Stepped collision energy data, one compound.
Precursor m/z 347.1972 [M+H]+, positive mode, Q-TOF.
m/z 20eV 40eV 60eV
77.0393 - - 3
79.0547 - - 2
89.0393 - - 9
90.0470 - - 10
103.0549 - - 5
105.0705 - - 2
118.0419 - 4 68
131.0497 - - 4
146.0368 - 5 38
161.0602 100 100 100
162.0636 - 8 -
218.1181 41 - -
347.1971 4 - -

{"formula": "C19H26N2O4", "name": "1-(4-hydroxypiperidin-1-yl)-2-{[(7-methoxy-1-benzofuran-2-yl)methyl]amino}-2-methylpropan-1-one", "smiles": "COc1cccc2cc(CNC(C)(C)C(=O)N3CCC(O)CC3)oc12"}
